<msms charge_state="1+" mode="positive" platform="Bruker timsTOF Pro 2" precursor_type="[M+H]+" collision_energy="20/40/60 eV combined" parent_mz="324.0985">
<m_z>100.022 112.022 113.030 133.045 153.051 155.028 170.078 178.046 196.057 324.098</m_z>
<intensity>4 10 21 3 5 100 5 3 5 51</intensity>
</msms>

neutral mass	323.0904
precursor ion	C15H16F2N3OS+
fragments	155.028 C6H7N2OS+, 113.030 C5H7NS+, 112.022 C5H6NS+
formula	C15H15F2N3OS
rdbe	9
groups	urea, benzene ring, thiazole, aryl fluoride
smiles	Cc1ncc(CNC(=O)N2CCc3c(F)ccc(F)c3C2)s1
name	5,8-difluoro-N-[(2-methyl-1,3-thiazol-5-yl)methyl]-1,2,3,4-tetrahydroisoquinoline-2-carboxamide
